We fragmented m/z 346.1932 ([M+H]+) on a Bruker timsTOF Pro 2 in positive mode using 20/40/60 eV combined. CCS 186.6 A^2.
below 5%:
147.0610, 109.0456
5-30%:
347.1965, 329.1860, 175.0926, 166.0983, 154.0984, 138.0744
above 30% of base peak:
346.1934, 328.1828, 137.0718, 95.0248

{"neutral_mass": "345.1853", "formula": "C19H24FN3O2", "precursor_ion": "C19H25FN3O2+", "fragments": "328.1828 C19H23FN3O+, 175.0926 C12H12F+, 109.0456 C7H6F+", "neutral_losses": "H2O (water) to 328.1828", "diagnostic_ions": "109.0456 = fluorobenzyl", "smiles": "CC(C)n1ccc(C(=O)N2CCC(O)(Cc3cccc(F)c3)CC2)n1"}
